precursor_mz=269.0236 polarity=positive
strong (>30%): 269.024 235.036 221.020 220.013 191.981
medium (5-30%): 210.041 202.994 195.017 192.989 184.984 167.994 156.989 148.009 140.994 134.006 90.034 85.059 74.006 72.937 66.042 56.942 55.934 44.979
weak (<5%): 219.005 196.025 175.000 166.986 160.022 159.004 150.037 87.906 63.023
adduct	[M+H]+
neutral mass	268.0163
formula	C11H12N2S3
precursor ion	C11H13N2S3+
fragments	221.020 C10H9N2S2+, 220.013 C10H8N2S2+, 192.989 C8H5N2S2+, 191.981 C8H4N2S2+, 44.979 CHS+
smiles	C1CCc2sc3nc(SC)[nH]c(=S)c3c2C1
instrument	Orbitrap ID-X, MSn scans merged into one pseudo-MS2
collision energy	merged NCE 20/40/45/60
